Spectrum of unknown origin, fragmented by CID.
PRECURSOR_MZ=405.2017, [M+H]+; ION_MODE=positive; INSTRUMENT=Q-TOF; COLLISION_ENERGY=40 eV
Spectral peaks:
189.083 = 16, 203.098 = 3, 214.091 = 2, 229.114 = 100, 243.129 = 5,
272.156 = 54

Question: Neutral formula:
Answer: C20H23F3N6
Question: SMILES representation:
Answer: CC1(C)Cc2c(cnn2-c2ccccc2F)CN(Cc2ncnn2CC(F)F)C1
